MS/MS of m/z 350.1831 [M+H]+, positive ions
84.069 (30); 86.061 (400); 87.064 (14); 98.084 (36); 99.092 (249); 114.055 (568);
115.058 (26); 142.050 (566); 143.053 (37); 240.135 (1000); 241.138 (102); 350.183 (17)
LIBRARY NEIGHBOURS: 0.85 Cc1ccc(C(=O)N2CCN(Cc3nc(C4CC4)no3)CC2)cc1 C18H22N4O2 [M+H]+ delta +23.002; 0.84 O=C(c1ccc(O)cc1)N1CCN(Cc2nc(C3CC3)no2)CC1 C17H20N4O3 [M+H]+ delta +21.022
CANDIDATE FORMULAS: C16H23N5O4 (+2.3 ppm), C14H28N3O5P (-2.4 ppm), C14H20FN9O (-4.8 ppm), C16H24ClN7 (-6.7 ppm); 34 CHNOPSFCl formulas within 10 ppm
FORMULA: C16H23N5O4
FRAGMENTS: 240.135 C11H18N3O3+, 142.050 C6H8NO3+, 114.055 C5H8NO2+, 99.092 C5H11N2+, 86.061 C4H8NO+
SMILES: CN1CCN(C(=O)CN2CCOCC2=O)CC1c1nc(C2CC2)no1
INSTRUMENT: Bruker timsTOF Pro 2
COLLISION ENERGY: stepped 20/40/60 eV
CCS: 182.8
